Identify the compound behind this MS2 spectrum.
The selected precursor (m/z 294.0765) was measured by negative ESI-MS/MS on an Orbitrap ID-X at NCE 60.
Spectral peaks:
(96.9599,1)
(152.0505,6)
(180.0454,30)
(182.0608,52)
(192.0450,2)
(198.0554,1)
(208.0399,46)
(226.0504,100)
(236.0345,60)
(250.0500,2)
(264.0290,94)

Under [M-H]-, neutral M equals 294.0765 + 1.0073 = 295.0838 Da.
20 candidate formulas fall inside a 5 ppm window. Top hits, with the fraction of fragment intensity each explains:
C9H17N3O6S -0.1 ppm, 100%
C11H14N5O3P +1.2 ppm, 100%
C17H13NO4 -2.3 ppm, 100%
Equal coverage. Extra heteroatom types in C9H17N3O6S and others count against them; C17H13NO4 stands (-2.3 ppm, RDBE 12).
Fragments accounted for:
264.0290 C15H6NO4-, loss of C2H6
236.0345 C14H6NO3-, loss of C3H6O
Classify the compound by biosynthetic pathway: Alkaloids > Tyrosine alkaloids
Dominant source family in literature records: Piperaceae
The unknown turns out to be Piperolactam D; its formula is C17H13NO4 and its SMILES is COc1c(OC)c(O)c2c3c(cc4ccccc42)NC(=O)c13.
